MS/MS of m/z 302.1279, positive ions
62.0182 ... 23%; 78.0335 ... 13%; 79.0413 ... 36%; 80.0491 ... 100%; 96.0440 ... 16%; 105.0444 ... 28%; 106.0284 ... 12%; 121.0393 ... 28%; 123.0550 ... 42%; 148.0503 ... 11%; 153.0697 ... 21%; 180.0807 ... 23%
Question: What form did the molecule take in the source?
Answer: [M+H]+
Question: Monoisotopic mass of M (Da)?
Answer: 301.1215
Question: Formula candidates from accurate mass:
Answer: C19H15N3O (-3.0 ppm), C13H20ClN3O3 (+4.3 ppm), C12H20N3O4P (+4.9 ppm); 18 CHNOPSFCl formulas within 5 ppm
Question: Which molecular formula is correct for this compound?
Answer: C19H15N3O
Question: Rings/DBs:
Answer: 14
Question: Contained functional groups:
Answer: amide, benzene ring, pyridine
Question: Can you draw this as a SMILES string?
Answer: O=C(NN=Cc1ccc2c3c(cccc13)CC2)c1cccnc1
Question: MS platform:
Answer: Orbitrap ID-X
Question: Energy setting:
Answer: 60% (normalized)
